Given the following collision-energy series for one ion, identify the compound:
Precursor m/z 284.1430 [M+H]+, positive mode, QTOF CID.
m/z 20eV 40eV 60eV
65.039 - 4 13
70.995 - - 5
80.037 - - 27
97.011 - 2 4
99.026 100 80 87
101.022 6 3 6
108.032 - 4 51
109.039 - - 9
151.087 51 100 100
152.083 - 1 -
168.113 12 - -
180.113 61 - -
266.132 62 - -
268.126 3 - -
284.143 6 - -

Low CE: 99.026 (C5H7S+) most intense. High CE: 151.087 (C8H11N2O+) most intense.
fragments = 266.132 C13H20N3OS+; 180.113 C9H14N3O+; 168.113 C8H14N3O+; 151.087 C8H11N2O+; 108.032 C5H4N2O+; 99.026 C5H7S+; 80.037 C4H4N2+; 65.039 C5H5+
formula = C13H21N3O2S
smiles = C(c1cc(C(=O)NCC2(O)CCSC2)[nH]n1)C(C)C
